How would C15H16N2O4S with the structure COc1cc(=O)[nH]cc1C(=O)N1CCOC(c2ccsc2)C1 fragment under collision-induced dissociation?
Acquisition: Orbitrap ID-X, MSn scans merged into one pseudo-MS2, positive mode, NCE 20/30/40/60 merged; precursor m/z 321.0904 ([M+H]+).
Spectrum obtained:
High (30-100%)	152.034 [C7H6NO3+] 321.090 [C15H17N2O4S+]
Mid (5-30%)	60.044 [C2H6NO+] 65.002 [C4HO+] 70.028 [C3H4NO+] 72.044 [C3H6NO+] 77.002 [C5HO+] 92.997 [C5HO2+] 97.011 [C5H5S+] 110.990 [C5H3OS+] 124.039 [C6H6NO2+] 125.023 137.034 [C6H5N2O2+] 154.050 [C7H8NO3+] 170.063 [C8H12NOS+] 234.058
Low (0-5%)	94.029 [C5H4NO+] 108.044 [C6H6NO+] 109.028 [C6H5O2+] 125.029 [C6H7NS+]
